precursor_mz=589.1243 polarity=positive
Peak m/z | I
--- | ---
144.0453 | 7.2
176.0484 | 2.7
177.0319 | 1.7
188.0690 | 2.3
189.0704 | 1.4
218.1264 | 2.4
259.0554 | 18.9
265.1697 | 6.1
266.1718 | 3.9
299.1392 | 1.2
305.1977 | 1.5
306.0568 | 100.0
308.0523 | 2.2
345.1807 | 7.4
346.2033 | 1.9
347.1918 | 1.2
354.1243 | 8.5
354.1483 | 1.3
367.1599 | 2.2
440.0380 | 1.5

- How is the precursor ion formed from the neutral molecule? [2M+Na]+
- what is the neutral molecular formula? C13H14FNO3S
- Give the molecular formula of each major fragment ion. 306.0568 C13H14FNNaO3S+
- Annotated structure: C1SCCC1(NC(=O)c1ccc(C)c(F)c1)C(=O)O
- Which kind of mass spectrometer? Bruker timsTOF Pro 2
- Which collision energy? 40 eV
- Collision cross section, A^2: 236.9
